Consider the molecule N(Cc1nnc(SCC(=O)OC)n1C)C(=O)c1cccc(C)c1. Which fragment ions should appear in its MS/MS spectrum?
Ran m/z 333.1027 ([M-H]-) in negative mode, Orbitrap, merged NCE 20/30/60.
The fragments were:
# Mass	Height %
41.998	4
55.030	18
57.975	21
114.012	58
134.060	5
141.023	64
166.007	12
173.071	33
198.033	10
229.108	100
247.064	12
259.065	14
260.073	49
273.080	19
301.075	67
333.101	87
